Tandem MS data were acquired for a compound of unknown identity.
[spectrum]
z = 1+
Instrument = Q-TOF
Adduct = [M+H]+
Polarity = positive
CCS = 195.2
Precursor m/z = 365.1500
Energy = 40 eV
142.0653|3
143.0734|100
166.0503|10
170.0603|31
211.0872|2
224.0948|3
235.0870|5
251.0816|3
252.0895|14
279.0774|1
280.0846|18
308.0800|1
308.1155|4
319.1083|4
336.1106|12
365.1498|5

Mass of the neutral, [M+H]+ basis: 365.1500 - 1.0073 = 364.1427 Da
There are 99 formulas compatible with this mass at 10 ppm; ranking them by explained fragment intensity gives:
C21H20N2O4 +1.1 ppm, 100%
C14H20N8O2S -0.7 ppm, 98%
C16H21ClN6O2 +3.5 ppm, 96%
C15H21N6O3P +4.0 ppm, 96%
C9H20F4N8OS +2.8 ppm, 94%
Rather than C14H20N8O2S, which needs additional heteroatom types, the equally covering C21H20N2O4 is selected (+1.1 ppm, RDBE 13).
Main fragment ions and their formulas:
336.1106 C19H16N2O4+, loss of C2H5
319.1083 C19H15N2O3+, loss of ethanol (C2H6O)
308.1155 C18H16N2O3+, loss of C3H5O
280.0846 C16H12N2O3+, loss of C5H9O
170.0603 C11H8NO+, loss of C10H13NO3
166.0503 C8H8NO3+, loss of C13H13NO
143.0734 C10H9N+, loss of C11H12NO4
Conclusion: N-(7-ethoxy-2,3-dihydro-1,4-benzodioxin-6-yl)-4-methylquinoline-6-carboxamide, C21H20N2O4, CCOc1cc2c(cc1NC(=O)c1ccc3nccc(C)c3c1)OCCO2.
